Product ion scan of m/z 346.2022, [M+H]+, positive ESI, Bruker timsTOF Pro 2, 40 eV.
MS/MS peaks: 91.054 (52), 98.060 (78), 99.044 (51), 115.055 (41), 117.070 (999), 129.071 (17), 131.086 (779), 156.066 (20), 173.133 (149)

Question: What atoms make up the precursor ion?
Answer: C20H28NO4+
Question: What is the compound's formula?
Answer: C20H27NO4
Question: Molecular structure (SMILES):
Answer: C1Cc2ccccc2C(NC(=O)C2(C(=O)O)CCOCC2)CC1(C)C
